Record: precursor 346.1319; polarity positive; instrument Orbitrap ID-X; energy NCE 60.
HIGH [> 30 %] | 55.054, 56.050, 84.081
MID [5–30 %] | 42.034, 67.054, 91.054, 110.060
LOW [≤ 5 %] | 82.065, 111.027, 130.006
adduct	[M+H]+
neutral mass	345.1244
precursor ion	C18H21ClN3O2+
formula	C18H20ClN3O2
groups	urea, benzene ring, pyridine, piperidine, aryl chloride
smiles	O=C(NCc1ccccc1)N1CCC(Oc2ncccc2Cl)CC1
